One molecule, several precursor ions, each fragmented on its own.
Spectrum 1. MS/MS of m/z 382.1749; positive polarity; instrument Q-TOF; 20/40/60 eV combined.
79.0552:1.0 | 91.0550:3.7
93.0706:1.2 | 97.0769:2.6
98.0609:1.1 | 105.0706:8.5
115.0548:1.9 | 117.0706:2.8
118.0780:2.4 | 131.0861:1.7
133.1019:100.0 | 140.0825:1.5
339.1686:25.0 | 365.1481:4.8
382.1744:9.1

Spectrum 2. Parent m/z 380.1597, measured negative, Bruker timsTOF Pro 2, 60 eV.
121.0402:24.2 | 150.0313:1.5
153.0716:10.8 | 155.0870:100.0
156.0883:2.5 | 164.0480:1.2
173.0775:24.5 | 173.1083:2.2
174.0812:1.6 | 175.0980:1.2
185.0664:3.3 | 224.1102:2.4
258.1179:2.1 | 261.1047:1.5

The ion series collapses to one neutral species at 381.1676 from 382.1749 as [M+H]+, 381.1670 from 380.1597 as [M-H]-.
Formula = C19H22F3N3O2
Fragments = from the [M+H]+ precursor, 365.1481 C19H20F3N2O2+, 339.1686 C18H22F3N2O+
Smiles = O=C(Nc1cc(C(N)=O)n(C)c1)C(Cc1c(C)cc(C)cc1C)C(F)(F)F
